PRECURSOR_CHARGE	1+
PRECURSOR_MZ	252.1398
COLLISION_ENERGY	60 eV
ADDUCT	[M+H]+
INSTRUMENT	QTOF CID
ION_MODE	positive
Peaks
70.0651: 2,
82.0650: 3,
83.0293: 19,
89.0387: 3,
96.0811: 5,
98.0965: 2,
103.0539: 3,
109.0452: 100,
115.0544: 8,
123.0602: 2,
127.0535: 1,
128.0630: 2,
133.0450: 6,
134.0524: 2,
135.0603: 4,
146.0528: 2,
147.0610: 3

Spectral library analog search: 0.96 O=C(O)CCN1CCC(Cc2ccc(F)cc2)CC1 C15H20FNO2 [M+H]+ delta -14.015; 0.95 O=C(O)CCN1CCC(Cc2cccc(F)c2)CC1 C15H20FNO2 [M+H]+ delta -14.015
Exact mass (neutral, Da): 251.1322
Determine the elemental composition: C14H18FNO2
Detected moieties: carboxylic acid, tertiary amine, benzene ring, piperidine, aryl fluoride
Elucidated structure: O=C(O)CN1CCC(Cc2ccc(F)cc2)CC1
